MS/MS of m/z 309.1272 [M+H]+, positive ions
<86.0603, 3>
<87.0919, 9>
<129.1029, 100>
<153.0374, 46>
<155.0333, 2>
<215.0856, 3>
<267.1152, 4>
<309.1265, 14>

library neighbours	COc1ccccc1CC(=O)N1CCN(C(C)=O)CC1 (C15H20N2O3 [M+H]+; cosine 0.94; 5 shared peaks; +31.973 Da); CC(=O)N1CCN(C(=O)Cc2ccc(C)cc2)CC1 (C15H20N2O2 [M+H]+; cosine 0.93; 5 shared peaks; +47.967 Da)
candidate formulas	C15H20N2O3S (+1.5 ppm), C12H21FN2O4S (-2.2 ppm), C7H19ClF2N6O3 (+7.8 ppm), C12H22Cl2N4O (+9.3 ppm), C13H19F3N2OS (+9.4 ppm); 42 CHNOPSFCl formulas within 10 ppm
formula	C15H20N2O3S
smiles	CC(=O)N1CCN(C(=O)C(C)Sc2ccc(O)cc2)CC1
instrument	Bruker timsTOF Pro 2
collision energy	20 eV
ccs	169.6
